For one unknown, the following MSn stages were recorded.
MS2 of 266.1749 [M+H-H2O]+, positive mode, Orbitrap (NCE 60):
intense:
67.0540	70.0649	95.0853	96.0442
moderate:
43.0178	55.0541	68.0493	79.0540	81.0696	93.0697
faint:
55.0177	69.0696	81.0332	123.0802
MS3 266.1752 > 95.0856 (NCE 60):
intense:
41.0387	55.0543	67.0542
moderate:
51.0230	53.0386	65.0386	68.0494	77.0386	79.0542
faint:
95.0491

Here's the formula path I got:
C15H24NO3+ -(C8H13NO3)-> C7H11+
{"formula": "C15H25NO4", "smiles": "CC(C(=O)CCCCC(O)C(C)O)C(=O)N1C=CCC1"}
